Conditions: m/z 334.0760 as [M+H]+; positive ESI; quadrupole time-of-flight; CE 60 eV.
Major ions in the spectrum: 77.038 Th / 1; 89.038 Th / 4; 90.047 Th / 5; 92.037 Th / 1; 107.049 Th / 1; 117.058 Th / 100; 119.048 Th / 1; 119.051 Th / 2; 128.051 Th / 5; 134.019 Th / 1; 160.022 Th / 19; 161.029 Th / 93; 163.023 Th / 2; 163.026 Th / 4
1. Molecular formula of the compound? C17H11N5OS
2. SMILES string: n1c(CSc2ccnc3ccccc23)cc(O)n2ncc(C#N)c12
